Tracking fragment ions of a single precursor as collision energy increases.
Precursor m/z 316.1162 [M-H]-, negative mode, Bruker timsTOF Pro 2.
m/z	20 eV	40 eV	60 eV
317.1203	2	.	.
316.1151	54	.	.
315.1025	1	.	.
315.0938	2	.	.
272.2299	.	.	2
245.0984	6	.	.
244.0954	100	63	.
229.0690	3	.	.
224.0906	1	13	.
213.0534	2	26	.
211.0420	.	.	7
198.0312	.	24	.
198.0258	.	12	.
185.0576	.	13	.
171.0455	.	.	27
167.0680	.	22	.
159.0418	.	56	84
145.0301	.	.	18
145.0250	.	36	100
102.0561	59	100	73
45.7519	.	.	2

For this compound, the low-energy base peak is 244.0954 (C12H13F3NO-) and the high-energy base peak is 145.0250 (C7H4F3-).
Major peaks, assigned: 244.0954 C12H13F3NO-; 213.0534 C11H8F3O-; 185.0576 C10H8F3-; 167.0680 C10H9F2-; 159.0418 C8H6F3-; 145.0250 C7H4F3-; 102.0561 C4H8NO2-. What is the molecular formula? C15H18F3NO3. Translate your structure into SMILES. CC(CC(=O)N(C)CCC(=O)O)c1cccc(C(F)(F)F)c1.
